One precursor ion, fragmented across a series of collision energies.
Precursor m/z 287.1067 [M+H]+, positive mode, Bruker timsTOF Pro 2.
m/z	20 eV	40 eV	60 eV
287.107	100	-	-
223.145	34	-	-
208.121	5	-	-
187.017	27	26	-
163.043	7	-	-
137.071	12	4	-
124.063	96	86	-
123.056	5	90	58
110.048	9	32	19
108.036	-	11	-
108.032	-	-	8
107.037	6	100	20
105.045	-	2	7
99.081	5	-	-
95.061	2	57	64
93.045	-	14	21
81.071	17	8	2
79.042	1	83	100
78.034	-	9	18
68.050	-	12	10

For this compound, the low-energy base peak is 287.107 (C12H19N2O4S+) and the high-energy base peak is 79.042 (C5H5N+).
Formula: C12H18N2O4S
Smiles: COc1ncccc1NS(=O)(=O)CC1CCCCO1
Name: N-(2-methoxypyridin-3-yl)-1-(oxan-2-yl)methanesulfonamide
